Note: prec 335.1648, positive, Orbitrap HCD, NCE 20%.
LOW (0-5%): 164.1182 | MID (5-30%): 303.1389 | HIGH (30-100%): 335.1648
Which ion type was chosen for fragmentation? [M+H]+. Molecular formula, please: C15H22N6OS. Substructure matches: methoxy, piperazine, pyrimidine. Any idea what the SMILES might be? C1CN(c2nc(COC)ns2)CCN1c1ncnc(C)c1CC.
